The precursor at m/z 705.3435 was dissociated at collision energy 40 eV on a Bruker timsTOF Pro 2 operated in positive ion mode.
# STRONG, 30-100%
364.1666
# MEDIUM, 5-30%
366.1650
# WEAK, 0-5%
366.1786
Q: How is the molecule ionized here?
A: [2M+Na]+
Q: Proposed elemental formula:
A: C16H27N3O3S
Q: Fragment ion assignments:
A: 364.1666 C16H27N3NaO3S+
